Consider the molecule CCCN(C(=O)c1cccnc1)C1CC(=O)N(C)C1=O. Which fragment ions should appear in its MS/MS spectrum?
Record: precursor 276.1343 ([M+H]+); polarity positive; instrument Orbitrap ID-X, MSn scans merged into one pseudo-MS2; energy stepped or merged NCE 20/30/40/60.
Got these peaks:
106.029 100 C6H4NO+ / 78.034 90 C5H4N+ / 51.023 75 C4H3+ / 276.134 40 C14H18N3O3+ / 165.102 13 C9H13N2O+
108.044 11 C6H6NO+ / 112.039 10 C5H6NO2+ / 80.049 9 C5H6N+
